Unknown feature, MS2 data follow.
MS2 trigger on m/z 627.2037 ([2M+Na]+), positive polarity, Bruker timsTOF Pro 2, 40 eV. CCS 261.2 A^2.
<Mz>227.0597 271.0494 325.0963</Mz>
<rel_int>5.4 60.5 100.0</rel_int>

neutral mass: 302.1067
precursor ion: C32H30F2N4NaO6+
fragments: 325.0963 C16H15FN2NaO3+; 271.0494 C12H9FN2NaO3+
formula: C16H15FN2O3
rdbe: 10
groups: ester, benzene ring, aryl fluoride
smiles: Cc1cc(=O)c(C(=O)OCC2CC2)nn1-c1ccccc1F
